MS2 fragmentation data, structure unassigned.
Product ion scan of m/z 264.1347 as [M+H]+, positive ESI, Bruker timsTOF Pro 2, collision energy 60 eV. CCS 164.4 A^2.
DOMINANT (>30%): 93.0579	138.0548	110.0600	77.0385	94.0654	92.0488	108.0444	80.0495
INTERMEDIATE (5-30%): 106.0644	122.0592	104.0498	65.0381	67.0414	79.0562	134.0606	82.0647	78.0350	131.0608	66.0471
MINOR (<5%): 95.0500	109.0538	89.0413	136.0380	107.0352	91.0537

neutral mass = 263.1270
precursor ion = C13H18N3O3+
fragments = 138.0548 C7H8NO2+; 110.0600 C6H8NO+; 108.0444 C6H6NO+; 94.0654 C6H8N+; 93.0579 C6H7N+; 92.0488 C6H6N+; 80.0495 C5H6N+; 77.0385 C6H5+
formula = C13H17N3O3
rdbe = 7
groups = alcohol; pyridine
smiles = Cc1ccc(OCc2nnc(C(C)C)o2)c(CO)n1
name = (6-methyl-3-{[5-(propan-2-yl)-1,3,4-oxadiazol-2-yl]methoxy}pyridin-2-yl)methanol
